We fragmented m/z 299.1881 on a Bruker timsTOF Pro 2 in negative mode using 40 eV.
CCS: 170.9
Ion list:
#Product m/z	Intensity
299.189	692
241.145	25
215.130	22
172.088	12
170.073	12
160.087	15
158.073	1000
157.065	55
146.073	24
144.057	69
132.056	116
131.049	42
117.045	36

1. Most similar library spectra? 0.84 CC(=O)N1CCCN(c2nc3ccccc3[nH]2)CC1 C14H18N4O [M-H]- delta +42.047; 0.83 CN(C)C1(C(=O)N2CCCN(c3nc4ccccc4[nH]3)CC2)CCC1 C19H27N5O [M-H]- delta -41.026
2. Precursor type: [M-H]-
3. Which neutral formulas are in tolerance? C17H24N4O (+1.2 ppm), C14H25FN4O2 (-2.6 ppm), C17H32S2 (+2.8 ppm); 10 CHNOPSFCl formulas within 10 ppm
4. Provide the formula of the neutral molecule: C17H24N4O
5. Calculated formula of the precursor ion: C17H23N4O-
6. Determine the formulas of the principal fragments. 158.073 C9H8N3-, 144.057 C8H6N3-, 132.056 C7H6N3-
7. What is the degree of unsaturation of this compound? 8
8. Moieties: tertiary amine, benzene ring, imidazole
9. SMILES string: c1ccc2[nH]c(N3CCCN(C4CCOCC4)CC3)nc2c1
